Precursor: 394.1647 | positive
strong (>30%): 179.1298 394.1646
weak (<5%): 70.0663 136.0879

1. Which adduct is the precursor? [M+H]+
2. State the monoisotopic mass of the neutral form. 393.1568
3. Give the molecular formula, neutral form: C18H24ClN5O3
4. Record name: N-(4-chloro-2,5-dimethoxyphenyl)-2-[4-(1-methyl-1H-pyrazol-4-yl)piperazin-1-yl]acetamide
5. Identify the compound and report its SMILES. COc1cc(NC(=O)CN2CCN(c3cnn(C)c3)CC2)c(OC)cc1Cl
6. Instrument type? Bruker timsTOF Pro 2
7. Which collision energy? 20 eV
8. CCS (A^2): 203.6
